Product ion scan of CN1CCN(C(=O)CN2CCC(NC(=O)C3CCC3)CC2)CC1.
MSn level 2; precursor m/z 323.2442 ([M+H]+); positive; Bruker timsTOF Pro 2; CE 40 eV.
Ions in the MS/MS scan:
major, 30-100%: m/z 152.107	113.108	195.150	70.065
moderate, 5-30%: m/z 98.097	166.123	124.076	96.081	83.049
minor, 0-5%: m/z 82.066	224.176
